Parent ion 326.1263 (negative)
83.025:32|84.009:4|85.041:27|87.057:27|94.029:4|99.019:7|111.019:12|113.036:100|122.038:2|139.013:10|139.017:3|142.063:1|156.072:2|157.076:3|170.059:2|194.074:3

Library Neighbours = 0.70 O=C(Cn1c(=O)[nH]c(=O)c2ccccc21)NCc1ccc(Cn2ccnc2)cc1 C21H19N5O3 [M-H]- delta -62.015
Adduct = [M-H]-
Formula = C16H17N5O3
Smiles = O=C1CNC(=O)N1CC(=O)N(C)Cc1cc(-c2ccccc2)[nH]n1
Instrument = Bruker timsTOF Pro 2
Collision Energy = 60 eV
Ccs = 177.9
